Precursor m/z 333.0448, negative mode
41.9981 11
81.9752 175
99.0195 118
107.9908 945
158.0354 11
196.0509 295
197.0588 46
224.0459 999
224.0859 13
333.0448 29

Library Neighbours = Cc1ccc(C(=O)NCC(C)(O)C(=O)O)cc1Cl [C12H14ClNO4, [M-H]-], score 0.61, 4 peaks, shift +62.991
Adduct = [M-H]-
Formula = C17H10N4O2S
Fragments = 224.0459 C12H6N3O2-; 197.0588 C11H7N3O-; 196.0509 C11H6N3O-; 107.9908 C5H2NS-
Smiles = N#Cc1ccsc1C(=O)Nc1ccc2nc(-c3ccco3)[nH]c2c1
Instrument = Orbitrap ID-X
Collision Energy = NCE 45%
